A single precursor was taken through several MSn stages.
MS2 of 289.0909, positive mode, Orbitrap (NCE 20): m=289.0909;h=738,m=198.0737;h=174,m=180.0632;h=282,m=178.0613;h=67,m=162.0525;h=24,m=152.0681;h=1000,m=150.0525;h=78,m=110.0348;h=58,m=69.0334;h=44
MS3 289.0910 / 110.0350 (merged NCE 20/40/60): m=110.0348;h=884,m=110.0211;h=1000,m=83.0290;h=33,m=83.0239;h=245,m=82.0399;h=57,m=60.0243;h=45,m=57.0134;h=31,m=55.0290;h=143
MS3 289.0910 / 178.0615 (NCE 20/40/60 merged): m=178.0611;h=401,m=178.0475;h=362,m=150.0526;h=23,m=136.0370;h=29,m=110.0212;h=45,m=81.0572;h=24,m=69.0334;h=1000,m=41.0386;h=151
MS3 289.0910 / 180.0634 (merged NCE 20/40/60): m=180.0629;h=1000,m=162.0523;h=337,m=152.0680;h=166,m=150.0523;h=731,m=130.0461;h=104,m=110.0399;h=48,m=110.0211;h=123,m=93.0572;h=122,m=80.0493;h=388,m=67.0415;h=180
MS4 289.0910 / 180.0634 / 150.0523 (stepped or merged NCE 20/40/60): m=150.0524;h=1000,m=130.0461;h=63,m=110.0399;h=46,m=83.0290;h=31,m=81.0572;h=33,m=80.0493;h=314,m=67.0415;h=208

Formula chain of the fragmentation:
C11H12F3N4O2+, minus C7H8F3NO gives C4H4N3O+
C11H12F3N4O2+, minus C3H4F3N gives C8H8N3O2+
1. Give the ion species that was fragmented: [M+H]+
2. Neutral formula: C11H11F3N4O2
3. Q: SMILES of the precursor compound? FC(F)(F)CN1CCC(c2nc(-c3cocn3)no2)C1
